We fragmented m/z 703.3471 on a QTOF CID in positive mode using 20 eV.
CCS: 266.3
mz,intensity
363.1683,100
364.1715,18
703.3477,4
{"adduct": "[2M+Na]+", "formula": "C20H24N2O3", "fragments": "363.1683 C20H24N2NaO3+"}
